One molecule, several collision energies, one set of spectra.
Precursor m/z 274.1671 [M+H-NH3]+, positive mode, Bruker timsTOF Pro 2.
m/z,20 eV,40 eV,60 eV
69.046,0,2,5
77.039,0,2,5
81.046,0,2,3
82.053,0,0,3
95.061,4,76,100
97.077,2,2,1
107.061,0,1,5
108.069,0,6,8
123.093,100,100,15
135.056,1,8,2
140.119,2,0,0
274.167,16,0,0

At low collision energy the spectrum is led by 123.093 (C7H11N2+); at high energy, 95.061 (C5H7N2+) takes over.
- Main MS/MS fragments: 123.093 C7H11N2+, 95.061 C5H7N2+
- Molecular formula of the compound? C14H22N6O
- Write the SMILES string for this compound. c1cn(CC)c(C(C)NC(=O)c2cc(C(C)(C)N)n[nH]2)n1
